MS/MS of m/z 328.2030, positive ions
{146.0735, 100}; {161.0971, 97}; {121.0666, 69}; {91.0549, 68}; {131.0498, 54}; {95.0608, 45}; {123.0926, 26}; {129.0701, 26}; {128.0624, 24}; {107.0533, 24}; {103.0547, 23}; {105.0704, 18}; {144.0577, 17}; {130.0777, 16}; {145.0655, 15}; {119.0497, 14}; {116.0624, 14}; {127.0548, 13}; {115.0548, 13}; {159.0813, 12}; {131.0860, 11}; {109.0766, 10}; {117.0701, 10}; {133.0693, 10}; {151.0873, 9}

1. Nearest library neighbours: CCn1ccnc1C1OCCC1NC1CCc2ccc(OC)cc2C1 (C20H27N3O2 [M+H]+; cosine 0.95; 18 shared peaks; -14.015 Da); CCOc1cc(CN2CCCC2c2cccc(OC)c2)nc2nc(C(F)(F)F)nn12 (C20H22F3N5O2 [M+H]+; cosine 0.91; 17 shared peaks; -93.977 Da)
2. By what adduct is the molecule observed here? [M+H]+
3. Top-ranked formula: C19H25N3O2
4. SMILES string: COc1ccc2c(c1)CC(NC1CCOC1c1nccn1C)CC2
5. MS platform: Bruker timsTOF Pro 2
6. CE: 60 eV
7. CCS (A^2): 174.8
